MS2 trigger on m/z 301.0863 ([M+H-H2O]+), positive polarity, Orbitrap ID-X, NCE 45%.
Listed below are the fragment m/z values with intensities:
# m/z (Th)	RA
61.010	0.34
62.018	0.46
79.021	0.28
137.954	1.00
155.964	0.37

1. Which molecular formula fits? C20H14O4
